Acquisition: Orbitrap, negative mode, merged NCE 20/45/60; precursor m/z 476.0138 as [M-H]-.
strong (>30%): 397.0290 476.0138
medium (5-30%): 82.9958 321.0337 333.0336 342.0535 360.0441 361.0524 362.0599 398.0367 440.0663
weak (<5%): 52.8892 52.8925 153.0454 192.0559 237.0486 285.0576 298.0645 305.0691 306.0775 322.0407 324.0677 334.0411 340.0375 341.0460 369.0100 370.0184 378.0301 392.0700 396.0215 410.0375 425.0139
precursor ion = C20H13Cl2FN5O2S-
formula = C20H14Cl2FN5O2S
smiles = CS(=O)(=O)Nc1cc(-c2ccc3ncnc(Nc4ccc(F)c(Cl)c4)c3c2)cnc1Cl
